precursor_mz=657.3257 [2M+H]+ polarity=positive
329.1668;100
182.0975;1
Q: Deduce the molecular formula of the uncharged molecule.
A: C19H21FN2O2
Q: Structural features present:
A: urea, benzene ring, morpholine, aryl fluoride
Q: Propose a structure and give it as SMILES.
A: CC(NC(=O)N1CCOC(c2ccc(F)cc2)C1)c1ccccc1
Q: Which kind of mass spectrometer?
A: Bruker timsTOF Pro 2
Q: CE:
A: 20 eV
Q: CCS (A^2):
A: 255.3
